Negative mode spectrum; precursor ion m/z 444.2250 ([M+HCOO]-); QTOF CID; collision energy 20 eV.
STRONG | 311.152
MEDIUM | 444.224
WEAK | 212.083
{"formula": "C21H29N5O3", "fragments": "311.152 C17H19N4O2-", "smiles": "Cc1nn(-c2ccccc2)cc1CNC(=O)N1CCCC(O)(CC(=O)N(C)C)C1", "name": "3-[(dimethylcarbamoyl)methyl]-3-hydroxy-N-[(3-methyl-1-phenyl-1H-pyrazol-4-yl)methyl]piperidine-1-carboxamide"}
